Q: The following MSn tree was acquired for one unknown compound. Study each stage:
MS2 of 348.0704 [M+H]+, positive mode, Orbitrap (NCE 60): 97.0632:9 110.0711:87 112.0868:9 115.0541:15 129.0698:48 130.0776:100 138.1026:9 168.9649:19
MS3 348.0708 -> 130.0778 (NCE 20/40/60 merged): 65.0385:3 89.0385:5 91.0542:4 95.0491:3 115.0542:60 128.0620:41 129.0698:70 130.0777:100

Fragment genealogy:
C16H19BrN3O+ -(C6H9BrN3O)-> C10H10+
Question: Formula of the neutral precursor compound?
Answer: C16H18BrN3O
Question: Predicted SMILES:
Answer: CN(C(=O)C1(Cc2ccccc2Br)CC1)c1ccn(C)n1
